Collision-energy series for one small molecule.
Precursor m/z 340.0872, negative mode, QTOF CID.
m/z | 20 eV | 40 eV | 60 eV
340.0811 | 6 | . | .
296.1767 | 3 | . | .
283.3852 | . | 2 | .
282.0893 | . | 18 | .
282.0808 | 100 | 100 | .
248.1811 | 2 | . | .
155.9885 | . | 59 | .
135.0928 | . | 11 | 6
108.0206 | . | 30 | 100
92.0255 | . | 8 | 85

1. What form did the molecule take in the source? [M-H]-
2. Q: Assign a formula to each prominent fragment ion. 282.0808 C13H16NO4S-, 155.9885 C6H4O3S-, 92.0255 C6H4O-
3. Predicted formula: C15H19NO6S
4. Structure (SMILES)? O=C(O)COc1ccc(S(=O)(=O)N2CCOCC3(CC3)C2)cc1
5. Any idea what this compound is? 2-(4-{5-oxa-8-azaspiro[2.6]nonane-8-sulfonyl}phenoxy)acetic acid
